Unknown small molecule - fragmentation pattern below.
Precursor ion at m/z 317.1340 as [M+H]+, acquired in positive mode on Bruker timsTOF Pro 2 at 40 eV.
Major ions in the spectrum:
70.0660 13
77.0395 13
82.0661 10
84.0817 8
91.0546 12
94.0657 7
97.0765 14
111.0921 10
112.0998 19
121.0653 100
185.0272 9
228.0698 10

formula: C14H21FN2O3S
smiles: c1ccc(S(=O)(=O)N2CCNCC(C)(F)C2)cc1OCC
name: 1-(3-ethoxybenzenesulfonyl)-6-fluoro-6-methyl-1,4-diazepane
